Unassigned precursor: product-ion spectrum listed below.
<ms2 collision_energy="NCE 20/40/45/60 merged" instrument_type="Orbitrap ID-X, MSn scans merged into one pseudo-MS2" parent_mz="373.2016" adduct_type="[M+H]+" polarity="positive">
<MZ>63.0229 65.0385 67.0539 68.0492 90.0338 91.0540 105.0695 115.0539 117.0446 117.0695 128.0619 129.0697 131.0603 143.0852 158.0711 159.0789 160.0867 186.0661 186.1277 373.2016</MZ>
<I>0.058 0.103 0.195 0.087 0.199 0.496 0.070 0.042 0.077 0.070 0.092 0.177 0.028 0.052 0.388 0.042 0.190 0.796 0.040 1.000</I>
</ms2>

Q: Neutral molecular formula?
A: C23H24N4O
Q: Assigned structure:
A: Cc1nc(-c2ccc(C(=O)N3C4CCC3CC(c3ccccc3)C4)cc2)n[nH]1
